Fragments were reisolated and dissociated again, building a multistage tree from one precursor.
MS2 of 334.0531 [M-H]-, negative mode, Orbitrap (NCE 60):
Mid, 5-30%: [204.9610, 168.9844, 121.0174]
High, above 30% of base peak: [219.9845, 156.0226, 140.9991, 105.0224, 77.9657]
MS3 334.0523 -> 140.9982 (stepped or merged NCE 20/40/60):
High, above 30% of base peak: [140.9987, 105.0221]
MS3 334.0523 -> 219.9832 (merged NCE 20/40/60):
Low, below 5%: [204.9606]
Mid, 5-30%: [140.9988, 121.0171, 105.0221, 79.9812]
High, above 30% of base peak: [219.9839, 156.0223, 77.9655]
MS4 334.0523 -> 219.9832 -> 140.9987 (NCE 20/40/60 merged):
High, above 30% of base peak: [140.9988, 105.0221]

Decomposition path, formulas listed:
C13H17ClNO5S- -(C6H10O2)-> C7H7ClNO3S-
FORMULA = C13H18ClNO5S
SMILES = COc1ccc(Cl)c(S(=O)(=O)NCC(C(=O)O)C(C)C)c1
